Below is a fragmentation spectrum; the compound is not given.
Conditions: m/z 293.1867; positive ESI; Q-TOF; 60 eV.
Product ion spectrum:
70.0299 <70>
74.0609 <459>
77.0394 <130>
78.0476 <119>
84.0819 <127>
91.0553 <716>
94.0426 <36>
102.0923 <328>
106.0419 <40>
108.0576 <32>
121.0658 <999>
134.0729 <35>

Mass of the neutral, [M+H]+ basis: 293.1867 - 1.0073 = 292.1794 Da
Candidates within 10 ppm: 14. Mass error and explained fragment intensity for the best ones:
C16H24N2O3 +2.5 ppm, 100%
C14H21FN6 -6.0 ppm, 82%
C10H25N6O2P +6.0 ppm, 39%
C9H21FN8O2 +7.8 ppm, 39%
C11H22F2N6O -9.9 ppm, 39%
m/z 74.0609 cannot arise from C14H21FN6, but from C16H24N2O3 it is readily C3H8NO+.
Result: C16H24N2O3 explains the most MS/MS signal at +2.5 ppm, RDBE 6.
Formulas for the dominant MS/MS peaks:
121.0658 C8H9O+, loss of C8H16N2O2
102.0923 C5H12NO+, loss of C11H13NO2
91.0553 C7H7+, loss of C9H18N2O3; benzyl/tropylium
77.0394 C6H5+, loss of C10H20N2O3; phenyl
74.0609 C3H8NO+, loss of C13H17NO2
Proposed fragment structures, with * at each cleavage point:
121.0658 *Cc1cccc(OC)c1
102.0923 *N1CCCOCC1
91.0553 *Cc1cccc(*)c1
77.0394 *c1cccc(*)c1
Final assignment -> N-[1-(3-methoxyphenyl)propan-2-yl]-1,4-oxazepane-4-carboxamide, C16H24N2O3, C1CCN(C(=O)NC(C)Cc2cccc(OC)c2)CCO1
